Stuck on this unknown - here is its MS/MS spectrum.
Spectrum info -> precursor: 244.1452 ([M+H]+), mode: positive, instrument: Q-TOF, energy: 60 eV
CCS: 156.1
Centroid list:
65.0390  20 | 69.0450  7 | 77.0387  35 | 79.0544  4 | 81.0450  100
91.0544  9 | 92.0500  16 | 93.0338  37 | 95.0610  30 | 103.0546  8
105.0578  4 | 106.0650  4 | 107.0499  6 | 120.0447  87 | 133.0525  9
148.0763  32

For [M+H]+ the neutral molecule weighs 244.1452 - 1.0073 = 243.1379.
With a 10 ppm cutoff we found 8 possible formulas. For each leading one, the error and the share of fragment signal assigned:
C11H18FN3O2 -1.6 ppm, 67%
C6H19ClFN7 +1.9 ppm, 43%
C14H17N3O +3.1 ppm, 100%
C7H14FN9 +9.5 ppm, 58%
On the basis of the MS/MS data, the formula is C14H17N3O (+3.1 ppm; 8 rings and double bonds).
Breaking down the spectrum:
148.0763 C9H10NO+, loss of C5H8N2
120.0447 C7H6NO+, loss of C7H12N2
93.0338 C6H5O+, loss of C8H13N3
81.0450 C4H5N2+, loss of C10H13NO
77.0387 C6H5+, loss of C8H13N3O; phenyl
For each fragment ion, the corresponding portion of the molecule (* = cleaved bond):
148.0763 *CN1CCOc2ccccc21
93.0338 *Oc1ccccc1*
77.0387 *c1ccccc1*
Output: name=4-[(1-ethyl-1H-pyrazol-5-yl)methyl]-3,4-dihydro-2H-1,4-benzoxazine; formula=C14H17N3O; smiles=CCn1nccc1CN1CCOc2ccccc21
